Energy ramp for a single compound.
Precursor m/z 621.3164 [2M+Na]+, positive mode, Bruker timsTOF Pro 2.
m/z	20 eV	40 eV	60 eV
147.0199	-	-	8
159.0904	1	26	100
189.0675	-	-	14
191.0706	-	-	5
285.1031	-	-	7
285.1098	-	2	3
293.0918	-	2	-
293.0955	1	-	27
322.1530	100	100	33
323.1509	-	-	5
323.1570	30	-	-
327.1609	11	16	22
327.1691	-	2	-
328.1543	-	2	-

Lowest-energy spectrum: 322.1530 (C17H21N3NaO2+) on top. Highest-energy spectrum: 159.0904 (C8H12N2Na+) on top.
FRAGMENTS	322.1530 C17H21N3NaO2+, 159.0904 C8H12N2Na+
FORMULA	C17H21N3O2
SMILES	Cc1ccc(CN(C)C(=O)NC2CCCc3occc32)nc1
